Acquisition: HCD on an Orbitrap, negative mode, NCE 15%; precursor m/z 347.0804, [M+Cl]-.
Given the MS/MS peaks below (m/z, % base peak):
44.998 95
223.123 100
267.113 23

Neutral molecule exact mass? 312.1110
Proposed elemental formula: C17H16N2O4
Major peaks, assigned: 267.113 C16H15N2O2-; 44.998 CHO2-
What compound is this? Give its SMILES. O=C(Nc1ccccc1)OCC1CN(c2ccccc2)C(=O)O1
What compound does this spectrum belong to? (2-oxo-3-phenyl-1,3-oxazolidin-5-yl)methyl phenylcarbamate
